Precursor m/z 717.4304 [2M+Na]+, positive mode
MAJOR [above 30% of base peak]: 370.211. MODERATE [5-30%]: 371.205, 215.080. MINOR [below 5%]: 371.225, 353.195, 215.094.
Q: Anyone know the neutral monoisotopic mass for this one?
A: 347.2209
Q: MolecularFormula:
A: C19H29N3O3
Q: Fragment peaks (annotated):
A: 370.211 C19H29N3NaO3+, 215.080 C10H12N2NaO2+
Q: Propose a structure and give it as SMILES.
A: Cc1nc(C(C)(C)C)[nH]c(=O)c1C(=O)N1CCC2(O)CCCCC2C1
Q: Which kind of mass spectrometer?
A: Bruker timsTOF Pro 2
Q: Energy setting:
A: 60 eV
Q: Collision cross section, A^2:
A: 280.3
